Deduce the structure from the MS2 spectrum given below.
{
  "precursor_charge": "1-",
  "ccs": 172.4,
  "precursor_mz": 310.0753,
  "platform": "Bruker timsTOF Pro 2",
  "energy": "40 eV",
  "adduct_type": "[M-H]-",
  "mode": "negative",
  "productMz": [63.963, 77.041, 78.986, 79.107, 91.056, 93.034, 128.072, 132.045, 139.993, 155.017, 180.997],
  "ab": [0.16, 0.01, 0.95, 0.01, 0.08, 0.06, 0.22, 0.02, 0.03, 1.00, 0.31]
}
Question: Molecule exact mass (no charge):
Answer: 311.0827
Question: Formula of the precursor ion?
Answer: C14H16NO5S-
Question: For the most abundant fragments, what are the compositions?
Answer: 180.997 C8H5O3S-; 155.017 C7H7O2S-; 78.986 CH3O2S-
Question: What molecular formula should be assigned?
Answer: C14H17NO5S
Question: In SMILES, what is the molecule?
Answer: CC1(C(=O)O)CCN(C(=O)c2ccccc2S(C)(=O)=O)C1
